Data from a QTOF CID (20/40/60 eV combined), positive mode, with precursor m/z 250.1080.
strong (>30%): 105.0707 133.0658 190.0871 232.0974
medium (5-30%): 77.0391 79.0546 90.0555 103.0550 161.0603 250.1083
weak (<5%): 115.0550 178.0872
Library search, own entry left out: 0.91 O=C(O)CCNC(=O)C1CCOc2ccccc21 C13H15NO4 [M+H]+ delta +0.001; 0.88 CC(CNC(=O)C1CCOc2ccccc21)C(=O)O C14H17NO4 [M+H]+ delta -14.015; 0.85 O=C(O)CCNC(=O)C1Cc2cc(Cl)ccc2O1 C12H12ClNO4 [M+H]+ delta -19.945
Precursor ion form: [M+H]+
Predicted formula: C13H15NO4
Identify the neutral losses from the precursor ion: H2O (water) to 232.0974; C2H4O2 (acetic acid) to 190.0871
Can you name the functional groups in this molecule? carboxylic acid, amide, benzene ring
Identify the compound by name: 3-[(3,4-dihydro-2H-1-benzopyran-3-yl)formamido]propanoic acid
Tentative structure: O=C(O)CCNC(=O)C1COc2ccccc2C1
